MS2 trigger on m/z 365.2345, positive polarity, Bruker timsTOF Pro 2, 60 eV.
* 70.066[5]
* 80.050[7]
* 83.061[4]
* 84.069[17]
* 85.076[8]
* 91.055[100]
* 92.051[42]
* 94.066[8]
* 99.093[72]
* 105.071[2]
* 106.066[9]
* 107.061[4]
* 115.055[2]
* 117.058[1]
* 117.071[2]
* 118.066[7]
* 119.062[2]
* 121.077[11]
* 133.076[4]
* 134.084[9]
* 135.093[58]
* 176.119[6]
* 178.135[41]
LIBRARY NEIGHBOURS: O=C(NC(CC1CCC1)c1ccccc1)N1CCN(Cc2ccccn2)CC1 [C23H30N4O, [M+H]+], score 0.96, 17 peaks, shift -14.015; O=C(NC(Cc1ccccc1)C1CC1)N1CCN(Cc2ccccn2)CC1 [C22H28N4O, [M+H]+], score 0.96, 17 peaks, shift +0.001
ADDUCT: [M+H]+
NEUTRAL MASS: 364.2263
CANDIDATE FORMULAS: C22H28N4O (+2.5 ppm), C18H36O5S (-3.1 ppm), C19H34F2O2S (+6.8 ppm); 29 CHNOPSFCl formulas within 10 ppm
FORMULA: C22H28N4O
DIAGNOSTIC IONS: 91.055 = benzyl/tropylium
GROUPS: tertiary amine, urea, benzene ring, pyridine, piperazine
SMILES: N1(C(=O)NC(c2ccccc2)C2CCC2)CCN(Cc2ccccn2)CC1
NAME: N-[cyclobutyl(phenyl)methyl]-4-[(pyridin-2-yl)methyl]piperazine-1-carboxamide
